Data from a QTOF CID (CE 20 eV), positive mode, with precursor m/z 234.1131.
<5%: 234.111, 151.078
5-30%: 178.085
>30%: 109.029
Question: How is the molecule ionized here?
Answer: [M+H-H2O]+
Question: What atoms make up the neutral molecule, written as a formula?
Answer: C13H17NO4
Question: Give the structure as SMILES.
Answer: c1coc(C(=O)N(CC(C)C(=O)O)C2CC2)c1C
